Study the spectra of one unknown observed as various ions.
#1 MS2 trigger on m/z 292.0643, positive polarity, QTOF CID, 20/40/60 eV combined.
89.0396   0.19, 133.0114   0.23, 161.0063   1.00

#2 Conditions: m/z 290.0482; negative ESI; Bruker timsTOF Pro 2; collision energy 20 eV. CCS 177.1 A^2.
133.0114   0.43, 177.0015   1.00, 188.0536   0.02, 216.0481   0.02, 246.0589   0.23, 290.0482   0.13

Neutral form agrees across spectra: 291.0570 from 292.0643 as [M+H]+, 291.0555 from 290.0482 as [M-H]-.
Top-ranked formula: C14H13NO4S. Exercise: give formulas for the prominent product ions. from the [M-H]- precursor, 246.0589 C13H12NO2S-; 133.0114 C8H5S-. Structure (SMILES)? O=C(O)C1COCCN1C(=O)c1csc2ccccc12.
